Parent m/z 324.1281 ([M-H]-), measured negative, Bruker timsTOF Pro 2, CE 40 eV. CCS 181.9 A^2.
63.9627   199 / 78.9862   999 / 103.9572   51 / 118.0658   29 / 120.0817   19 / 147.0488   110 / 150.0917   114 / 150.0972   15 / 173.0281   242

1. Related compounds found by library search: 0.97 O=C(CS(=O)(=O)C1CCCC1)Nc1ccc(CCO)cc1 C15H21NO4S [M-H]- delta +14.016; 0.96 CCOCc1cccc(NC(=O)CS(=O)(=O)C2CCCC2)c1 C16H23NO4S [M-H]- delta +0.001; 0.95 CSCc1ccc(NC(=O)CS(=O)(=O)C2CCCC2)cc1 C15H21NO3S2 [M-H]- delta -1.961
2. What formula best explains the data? C16H23NO4S
3. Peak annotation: 173.0281 C7H9O3S-; 150.0917 C9H12NO-; 147.0488 C6H11O2S-; 103.9572 C2O3S-; 78.9862 CH3O2S-; 63.9627 O2S-
4. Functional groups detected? amide, sulfone, methoxy, benzene ring
5. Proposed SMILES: COC(C)c1cccc(NC(=O)CS(=O)(=O)C2CCCC2)c1
